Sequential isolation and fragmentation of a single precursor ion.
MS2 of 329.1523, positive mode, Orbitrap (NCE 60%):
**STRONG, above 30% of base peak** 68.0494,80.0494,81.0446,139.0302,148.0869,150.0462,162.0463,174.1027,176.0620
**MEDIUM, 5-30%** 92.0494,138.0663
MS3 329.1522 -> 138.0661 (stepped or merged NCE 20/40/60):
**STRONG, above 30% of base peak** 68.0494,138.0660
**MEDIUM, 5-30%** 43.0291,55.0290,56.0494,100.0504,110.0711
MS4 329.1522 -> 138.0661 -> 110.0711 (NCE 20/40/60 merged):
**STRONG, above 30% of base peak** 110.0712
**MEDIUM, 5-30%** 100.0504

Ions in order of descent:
C16H18FN6O+ -(C10H10FN3)-> C6H8N3O+ -(CO)-> C5H8N3+
The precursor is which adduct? [M+H]+
MolecularFormula: C16H17FN6O
Candidate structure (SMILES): N#Cc1cnc(NCC2CCC(c3nc(C4CC4)n[nH]3)O2)c(F)c1
